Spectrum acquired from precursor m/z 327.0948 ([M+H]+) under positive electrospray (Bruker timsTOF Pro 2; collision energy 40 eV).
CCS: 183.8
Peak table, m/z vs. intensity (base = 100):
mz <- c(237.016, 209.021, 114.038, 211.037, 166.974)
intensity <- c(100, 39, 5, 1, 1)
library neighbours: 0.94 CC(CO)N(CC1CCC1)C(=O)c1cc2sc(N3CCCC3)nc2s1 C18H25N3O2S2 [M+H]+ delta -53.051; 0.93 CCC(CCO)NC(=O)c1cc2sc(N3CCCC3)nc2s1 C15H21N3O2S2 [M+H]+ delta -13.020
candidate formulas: C7H17F3N4O5S (+1.1 ppm), C13H18N4O2S2 (+1.2 ppm), C12H14N4O7 (+3.9 ppm); 82 CHNOPSFCl formulas within 10 ppm
formula: C13H18N4O2S2
fragments: 237.016 C10H9N2OS2+; 209.021 C9H9N2S2+
smiles: C(N)C(O)CNC(=O)c1cc2sc(N3CCCC3)nc2s1
